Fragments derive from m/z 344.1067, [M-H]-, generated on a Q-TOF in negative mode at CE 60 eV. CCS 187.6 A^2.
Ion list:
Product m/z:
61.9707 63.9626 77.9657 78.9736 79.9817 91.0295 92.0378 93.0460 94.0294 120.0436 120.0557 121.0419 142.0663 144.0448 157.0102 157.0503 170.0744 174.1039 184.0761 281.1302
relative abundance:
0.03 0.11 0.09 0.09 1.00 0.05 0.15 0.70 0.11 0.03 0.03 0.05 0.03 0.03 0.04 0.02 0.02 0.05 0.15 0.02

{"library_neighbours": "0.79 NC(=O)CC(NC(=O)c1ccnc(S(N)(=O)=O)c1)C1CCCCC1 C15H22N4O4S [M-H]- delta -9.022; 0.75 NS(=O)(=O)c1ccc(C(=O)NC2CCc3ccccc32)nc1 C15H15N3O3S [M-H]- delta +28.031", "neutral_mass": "345.1147", "formula": "C17H19N3O3S", "groups": "amide; sulfonamide; benzene ring; pyridine; piperidine", "smiles": "NS(=O)(=O)c1cc(C(=O)N2CCCCC2c2ccccc2)ccn1"}
